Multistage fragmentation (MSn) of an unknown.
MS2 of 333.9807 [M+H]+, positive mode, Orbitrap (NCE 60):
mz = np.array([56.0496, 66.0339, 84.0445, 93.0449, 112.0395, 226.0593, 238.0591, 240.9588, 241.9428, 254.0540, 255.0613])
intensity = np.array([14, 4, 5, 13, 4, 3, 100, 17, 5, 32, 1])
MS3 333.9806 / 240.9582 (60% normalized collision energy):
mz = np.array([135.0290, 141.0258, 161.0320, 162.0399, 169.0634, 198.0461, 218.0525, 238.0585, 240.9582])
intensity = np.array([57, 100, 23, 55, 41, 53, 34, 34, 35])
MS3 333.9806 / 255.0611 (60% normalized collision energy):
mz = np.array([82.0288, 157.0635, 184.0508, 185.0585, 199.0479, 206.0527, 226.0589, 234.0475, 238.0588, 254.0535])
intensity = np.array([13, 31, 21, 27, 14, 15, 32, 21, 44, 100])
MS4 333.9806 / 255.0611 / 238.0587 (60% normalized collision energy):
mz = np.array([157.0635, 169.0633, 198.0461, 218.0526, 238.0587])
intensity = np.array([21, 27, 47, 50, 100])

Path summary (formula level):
C11H8BrF3N3O+, minus C5H3NO gives C6H5BrF3N2+
C11H8BrF3N3O+, minus Br gives C11H8F3N3O+, minus HO gives C11H7F3N3+
FORMULA	C11H7BrF3N3O
SMILES	c1ccnc(Nc2ncc(C(F)(F)F)cc2Br)c1O
NAME	2-{[3-bromo-5-(trifluoromethyl)pyridin-2-yl]amino}pyridin-3-ol
